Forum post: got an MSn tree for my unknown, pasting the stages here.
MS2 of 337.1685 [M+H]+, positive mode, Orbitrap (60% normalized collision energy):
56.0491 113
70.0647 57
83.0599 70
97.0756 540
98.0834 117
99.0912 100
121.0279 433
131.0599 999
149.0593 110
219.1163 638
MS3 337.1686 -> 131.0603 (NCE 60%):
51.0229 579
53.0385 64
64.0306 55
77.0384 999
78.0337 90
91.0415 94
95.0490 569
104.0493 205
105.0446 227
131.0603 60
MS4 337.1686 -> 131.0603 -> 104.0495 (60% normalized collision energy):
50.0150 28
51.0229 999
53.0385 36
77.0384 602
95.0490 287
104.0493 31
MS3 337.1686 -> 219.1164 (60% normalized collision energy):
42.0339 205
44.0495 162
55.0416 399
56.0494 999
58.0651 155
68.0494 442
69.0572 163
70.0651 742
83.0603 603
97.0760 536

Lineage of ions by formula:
C16H25N4O2S+ -(C8H18N2O2S)-> C8H7N2+ -(CHN)-> C7H6N+
C16H25N4O2S+ -(C7H6N2)-> C9H19N2O2S+
FORMULA: C16H24N4O2S
SMILES: CCCCS(=O)(=O)N1CCN(Cc2nc3ccccc3[nH]2)CC1
